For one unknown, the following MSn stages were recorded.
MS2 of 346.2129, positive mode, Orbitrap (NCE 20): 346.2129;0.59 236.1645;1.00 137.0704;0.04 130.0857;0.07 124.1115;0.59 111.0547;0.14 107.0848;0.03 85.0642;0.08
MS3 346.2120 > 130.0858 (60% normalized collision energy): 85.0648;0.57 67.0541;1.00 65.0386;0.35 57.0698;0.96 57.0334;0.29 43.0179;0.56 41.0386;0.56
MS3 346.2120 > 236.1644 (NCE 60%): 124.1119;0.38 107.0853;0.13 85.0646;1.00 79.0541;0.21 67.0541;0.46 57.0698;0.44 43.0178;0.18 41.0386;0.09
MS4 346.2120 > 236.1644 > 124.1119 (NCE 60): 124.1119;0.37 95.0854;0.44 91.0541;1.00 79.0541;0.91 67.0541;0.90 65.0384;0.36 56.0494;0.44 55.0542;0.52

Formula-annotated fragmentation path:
C19H28N3O3+ -(C13H16N2O)-> C6H12NO2+
C19H28N3O3+ -(C5H6N2O)-> C14H22NO2+ -(C6H8O2)-> C8H14N+
Which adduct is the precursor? [M+H]+
Q: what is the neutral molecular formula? C19H27N3O3
Which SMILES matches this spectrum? Cc1cnc(OCC23CCCC2CN(C(=O)C2CCCCO2)C3)nc1
